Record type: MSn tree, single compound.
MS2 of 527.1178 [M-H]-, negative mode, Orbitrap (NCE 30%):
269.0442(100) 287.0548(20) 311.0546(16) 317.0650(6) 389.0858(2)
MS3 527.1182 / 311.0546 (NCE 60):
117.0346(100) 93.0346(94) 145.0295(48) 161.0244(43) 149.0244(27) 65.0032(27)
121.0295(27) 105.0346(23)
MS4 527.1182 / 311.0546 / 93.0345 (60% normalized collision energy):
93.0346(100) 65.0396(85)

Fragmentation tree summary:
C26H23O12-, minus C9H12O6 gives C17H11O6-, minus C11H6O5 gives C6H5O-
So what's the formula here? C26H24O12. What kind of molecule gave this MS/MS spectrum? Organic oxygen compounds > Organooxygen compounds > Carbohydrates and carbohydrate conjugates. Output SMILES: O=C(OC1C(c2c(O)cc(O)c(C(=O)c3ccc(O)cc3)c2O)OC(CO)C(O)C1O)c1ccc(O)cc1.
